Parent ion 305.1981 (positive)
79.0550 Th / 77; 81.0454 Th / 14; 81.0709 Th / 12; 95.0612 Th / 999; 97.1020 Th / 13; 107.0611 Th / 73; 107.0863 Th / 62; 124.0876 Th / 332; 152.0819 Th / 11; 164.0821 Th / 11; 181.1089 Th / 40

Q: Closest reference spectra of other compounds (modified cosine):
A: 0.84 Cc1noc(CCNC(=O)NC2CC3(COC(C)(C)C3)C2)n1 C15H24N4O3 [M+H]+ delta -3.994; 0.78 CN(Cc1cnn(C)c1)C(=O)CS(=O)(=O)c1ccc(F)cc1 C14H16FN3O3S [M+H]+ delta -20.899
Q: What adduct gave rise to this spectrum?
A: [M+H]+
Q: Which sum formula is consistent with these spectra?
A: C16H24N4O2
Q: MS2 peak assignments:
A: 181.1089 C8H13N4O+; 124.0876 C6H10N3+; 107.0863 C8H11+; 107.0611 C6H7N2+; 95.0612 C5H7N2+; 79.0550 C6H7+
Q: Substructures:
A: amide, imidazole
Q: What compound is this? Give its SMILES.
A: C1CCC(CCC(=O)NCC(=O)N2CC(c3ncc[nH]3)C2)C1
Q: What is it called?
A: 3-cyclopentyl-N-{2-[3-(1H-imidazol-2-yl)azetidin-1-yl]-2-oxoethyl}propanamide
Q: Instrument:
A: Bruker timsTOF Pro 2
Q: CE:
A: 40 eV
Q: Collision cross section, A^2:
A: 177.9
